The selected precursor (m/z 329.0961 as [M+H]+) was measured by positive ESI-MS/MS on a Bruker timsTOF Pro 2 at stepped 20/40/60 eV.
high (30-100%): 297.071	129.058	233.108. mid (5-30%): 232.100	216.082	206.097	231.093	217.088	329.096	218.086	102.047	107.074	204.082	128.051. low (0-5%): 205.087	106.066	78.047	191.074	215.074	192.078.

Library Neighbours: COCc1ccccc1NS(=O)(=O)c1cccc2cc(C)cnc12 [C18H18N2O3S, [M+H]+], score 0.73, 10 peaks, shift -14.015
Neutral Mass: 328.0882
Formula: C17H16N2O3S
Fragments: 297.071 C16H13N2O2S+; 129.058 C9H7N+; 102.047 C8H6+
Smiles: COCc1cccc(NS(=O)(=O)c2ccc3ncccc3c2)c1
